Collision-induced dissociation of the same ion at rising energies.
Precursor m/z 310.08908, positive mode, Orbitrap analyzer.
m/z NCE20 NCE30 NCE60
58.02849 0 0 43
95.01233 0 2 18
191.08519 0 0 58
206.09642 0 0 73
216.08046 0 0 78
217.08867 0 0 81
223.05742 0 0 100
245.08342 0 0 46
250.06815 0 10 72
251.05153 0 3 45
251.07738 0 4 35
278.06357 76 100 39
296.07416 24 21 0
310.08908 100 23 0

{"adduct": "[M+H]+", "fragments": "296.07416 C17H14NO2S+, 278.06357 C17H12NOS+, 251.07738 C16H13NS+, 251.05153 C16H11OS+, 250.06815 C16H12NS+", "formula": "C18H15NO2S", "smiles": "O(C)C(=O)c1c(-c2ccc(-c3ccccc3)cc2)csc1N"}
